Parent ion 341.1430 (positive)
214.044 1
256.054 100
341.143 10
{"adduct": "[M+H]+", "neutral_mass": "340.1358", "candidate_formulas": "C18H20N4OS (-0.2 ppm), C7H20ClF3N8O2 (+2.2 ppm), C12H23Cl2FN6 (+3.5 ppm); 30 CHNOPSFCl formulas within 5 ppm", "formula": "C18H20N4OS", "precursor_ion": "C18H21N4OS+", "smiles": "Cc1cc2nnc(SCC(=O)N3CCCCC3)n2c2ccccc12", "instrument": "Orbitrap ID-X", "collision_energy": "NCE 20%"}
